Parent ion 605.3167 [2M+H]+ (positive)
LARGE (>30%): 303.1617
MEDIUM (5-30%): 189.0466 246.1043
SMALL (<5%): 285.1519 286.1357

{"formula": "C16H19FN4O", "fragments": "303.1617 C16H20FN4O+", "instrument": "Bruker timsTOF Pro 2", "collision_energy": "40 eV", "ccs": "244.4"}
